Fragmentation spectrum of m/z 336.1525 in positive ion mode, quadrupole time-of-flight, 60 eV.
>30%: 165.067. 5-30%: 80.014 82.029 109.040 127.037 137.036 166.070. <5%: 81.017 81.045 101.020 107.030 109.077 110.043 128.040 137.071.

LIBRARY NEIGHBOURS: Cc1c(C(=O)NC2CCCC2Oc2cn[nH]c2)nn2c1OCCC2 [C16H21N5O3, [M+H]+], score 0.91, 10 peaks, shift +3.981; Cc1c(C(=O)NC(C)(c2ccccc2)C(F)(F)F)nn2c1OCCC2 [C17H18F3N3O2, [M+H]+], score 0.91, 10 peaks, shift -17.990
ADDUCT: [M+H]+
CANDIDATE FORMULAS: C12H25N5O2S2 (+0.8 ppm), C17H19F2N3O2 (+2.1 ppm), C10H16F3N9O (+6.7 ppm); 45 CHNOPSFCl formulas within 10 ppm
FORMULA: C17H19F2N3O2
PRECURSOR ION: C17H20F2N3O2+
RDBE: 9
NAME: N-[(2,6-difluorophenyl)methyl]-N-ethyl-3-methyl-5H,6H,7H-pyrazolo[3,2-b][1,3]oxazine-2-carboxamide
SMILES: CCN(Cc1c(F)cccc1F)C(=O)c1nn2c(c1C)OCCC2
